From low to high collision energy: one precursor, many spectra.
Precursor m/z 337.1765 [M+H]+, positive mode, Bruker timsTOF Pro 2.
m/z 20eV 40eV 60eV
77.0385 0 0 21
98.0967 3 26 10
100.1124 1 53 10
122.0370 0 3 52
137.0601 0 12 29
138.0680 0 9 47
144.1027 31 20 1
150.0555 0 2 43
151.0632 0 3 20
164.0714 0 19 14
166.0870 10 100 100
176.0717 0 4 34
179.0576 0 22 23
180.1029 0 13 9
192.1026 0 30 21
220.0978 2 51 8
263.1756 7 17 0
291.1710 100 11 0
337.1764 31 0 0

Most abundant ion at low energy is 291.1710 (C16H23N2O3+); at high energy it is 166.0870 (C9H12NO2+).
- Which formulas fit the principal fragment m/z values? 291.1710 C16H23N2O3+; 263.1756 C15H23N2O2+; 220.0978 C12H14NO3+; 192.1026 C11H14NO2+; 180.1029 C10H14NO2+; 179.0576 C9H9NO3+; 176.0717 C10H10NO2+; 166.0870 C9H12NO2+
- Molecular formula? C17H24N2O5
- Which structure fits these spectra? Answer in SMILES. CCCN(CC(=O)O)C1CCN(c2cc(OC)cc(OC)c2)C1=O
